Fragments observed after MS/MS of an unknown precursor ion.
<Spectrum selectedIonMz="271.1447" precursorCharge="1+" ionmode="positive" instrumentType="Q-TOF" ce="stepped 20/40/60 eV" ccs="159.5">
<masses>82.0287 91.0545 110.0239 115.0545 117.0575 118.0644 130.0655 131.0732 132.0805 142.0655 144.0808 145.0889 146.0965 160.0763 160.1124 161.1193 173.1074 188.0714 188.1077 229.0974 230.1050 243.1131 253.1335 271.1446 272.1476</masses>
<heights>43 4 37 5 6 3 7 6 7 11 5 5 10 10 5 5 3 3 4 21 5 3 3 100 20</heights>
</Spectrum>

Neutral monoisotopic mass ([M+H]+): 271.1447 - 1.0073 = 270.1374 Da
Entry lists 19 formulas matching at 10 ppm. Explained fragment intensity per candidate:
C7H20FN6O2P +1.8 ppm, 54%
C13H19FN2O3 -2.0 ppm, 53%
C16H18N2O2 +2.2 ppm, 88%
C9H15FN8O +7.9 ppm, 60%
With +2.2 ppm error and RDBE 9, C16H18N2O2 fits the fragments better than the alternatives.
MS2 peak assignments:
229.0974 C13H13N2O2+, loss of C3H6
160.0763 C10H10NO+, loss of C6H9NO
146.0965 C10H12N+, loss of C6H7NO2
142.0655 C10H8N+, loss of C6H11NO2
130.0655 C9H8N+, loss of C7H11NO2
110.0239 C5H4NO2+, loss of C11H15N
82.0287 C4H4NO+, loss of C12H15NO
Putative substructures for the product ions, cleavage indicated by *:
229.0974 *CN(C(=O)c1cc(C)no1)c1c(*)cccc1C
110.0239 *C(=O)c1cc(C)no1
82.0287 *c1cc(C)no1
This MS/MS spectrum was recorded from Cc1cc(C(=O)N2CCC(C)c3cccc(C)c32)on1, which has the formula C16H18N2O2.
